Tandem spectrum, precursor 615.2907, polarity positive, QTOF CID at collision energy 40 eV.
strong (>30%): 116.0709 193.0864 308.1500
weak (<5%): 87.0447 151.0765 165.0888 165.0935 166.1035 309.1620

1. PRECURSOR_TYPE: [2M+H]+
2. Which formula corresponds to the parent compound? C16H21NO5
3. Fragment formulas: 308.1500 C16H22NO5+, 193.0864 C11H13O3+, 116.0709 C5H10NO2+
4. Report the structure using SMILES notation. COc1cc(CCC(=O)N2CCC(C(=O)O)C2)cc(OC)c1
